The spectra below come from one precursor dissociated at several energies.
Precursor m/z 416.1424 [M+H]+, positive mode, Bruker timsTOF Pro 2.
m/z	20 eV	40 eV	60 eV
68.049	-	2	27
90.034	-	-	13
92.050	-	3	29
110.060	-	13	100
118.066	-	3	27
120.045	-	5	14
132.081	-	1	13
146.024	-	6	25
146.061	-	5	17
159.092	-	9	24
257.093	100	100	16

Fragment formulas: 146.061 C9H8NO+, 120.045 C7H6NO+, 118.066 C8H8N+, 110.060 C6H8NO+, 92.050 C6H6N+, 90.034 C6H4N+, 68.049 C4H6N+. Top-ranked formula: C21H19F2N3O4. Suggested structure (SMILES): Cc1noc(C)c1CC(=O)Nc1cccc(C(=O)Nc2cccc(OC(F)F)c2)c1.
